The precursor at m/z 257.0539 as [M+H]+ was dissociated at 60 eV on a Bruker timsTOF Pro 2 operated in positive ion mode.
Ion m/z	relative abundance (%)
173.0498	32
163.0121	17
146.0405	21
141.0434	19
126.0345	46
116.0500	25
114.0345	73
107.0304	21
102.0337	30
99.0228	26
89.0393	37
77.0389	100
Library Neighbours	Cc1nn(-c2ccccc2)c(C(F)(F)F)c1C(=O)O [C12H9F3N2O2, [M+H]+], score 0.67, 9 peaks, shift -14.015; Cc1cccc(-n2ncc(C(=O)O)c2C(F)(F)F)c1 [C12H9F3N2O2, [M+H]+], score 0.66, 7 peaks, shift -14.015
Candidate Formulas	C11H7F3N2O2 (+2.6 ppm), C9H4N8O2 (+3.5 ppm), C10H18Cl2OS (+4.2 ppm), C10H12ClF3O2 (-4.6 ppm); 27 CHNOPSFCl formulas within 10 ppm
Formula	C11H7F3N2O2
Fragments	173.0498 C10H6FN2+; 163.0121 C5H2F3N2O+; 141.0434 C9H5N2+; 77.0389 C6H5+
Diagnostic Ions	77.0389 = phenyl
Smiles	O=C(O)c1cnn(-c2ccccc2)c1C(F)(F)F
Name	1-phenyl-5-(trifluoromethyl)-1H-pyrazole-4-carboxylic acid
